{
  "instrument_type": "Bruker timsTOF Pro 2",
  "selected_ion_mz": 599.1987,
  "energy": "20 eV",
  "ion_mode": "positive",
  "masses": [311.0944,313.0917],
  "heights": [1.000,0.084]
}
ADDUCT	[2M+Na]+
FORMULA	C14H16N4OS
FRAGMENTS	311.0944 C14H16N4NaOS+
